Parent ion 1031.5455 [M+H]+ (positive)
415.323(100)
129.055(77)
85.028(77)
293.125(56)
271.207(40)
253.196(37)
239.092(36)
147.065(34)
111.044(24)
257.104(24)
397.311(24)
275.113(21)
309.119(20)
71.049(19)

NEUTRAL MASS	1030.5349
FORMULA	C51H82O21
FRAGMENTS	147.065 C6H11O4+; 129.055 C6H9O3+; 111.044 C6H7O2+; 85.028 C4H5O2+; 71.049 C4H7O+
NP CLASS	Terpenoids > Steroids > Furostane steroids
SMILES	CC1=C(CCC(C)COC2OC(CO)C(O)C(O)C2O)OC2CC3C4CC=C5CC(OC6OC(CO)C(OC7OC(C)C(O)C(O)C7O)C(O)C6OC6OC(C)C(O)C(O)C6O)CCC5(C)C4CCC3(C)C12
NAME	Pseudoprotodioscin
REPORTED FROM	Smilax china, Dioscorea panthaica and 9 more
INSTRUMENT	Orbitrap ID-X
COLLISION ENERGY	NCE 15%
